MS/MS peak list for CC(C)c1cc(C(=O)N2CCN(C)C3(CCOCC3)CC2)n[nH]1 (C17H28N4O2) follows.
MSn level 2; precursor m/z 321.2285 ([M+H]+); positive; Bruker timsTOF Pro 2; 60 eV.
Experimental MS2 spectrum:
m/z	79.0544	81.0702	94.0529	110.0604	121.0636	122.0479	136.0873	137.0713	178.0983	180.1135	194.1298
INTENSITY	3	3	4	2	3	8	50	100	15	9	22
assignment	C6H7+	C6H9+	C5H6N2+	C6H8NO+	C8H9O+	C6H6N2O+	C7H10N3+	C7H9N2O+	C9H12N3O+	C9H14N3O+	C10H16N3O+
